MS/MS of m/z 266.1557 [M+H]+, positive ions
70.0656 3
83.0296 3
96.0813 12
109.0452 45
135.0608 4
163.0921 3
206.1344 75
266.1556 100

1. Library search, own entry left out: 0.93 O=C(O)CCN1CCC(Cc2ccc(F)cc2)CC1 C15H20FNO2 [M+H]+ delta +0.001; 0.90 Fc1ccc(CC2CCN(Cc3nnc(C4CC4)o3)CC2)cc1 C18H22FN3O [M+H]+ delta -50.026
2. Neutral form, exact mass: 265.1478
3. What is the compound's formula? C15H20FNO2
4. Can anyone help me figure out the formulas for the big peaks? 206.1344 C13H17FN+; 135.0608 C9H8F+; 109.0452 C7H6F+; 96.0813 C6H10N+; 70.0656 C4H8N+
5. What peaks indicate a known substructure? 109.0452 = fluorobenzyl
6. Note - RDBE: 6
7. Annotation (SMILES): O=C(O)CCN1CCC(Cc2cccc(F)c2)CC1
8. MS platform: Bruker timsTOF Pro 2
9. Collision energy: 20/40/60 eV combined
10. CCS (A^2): 166.1
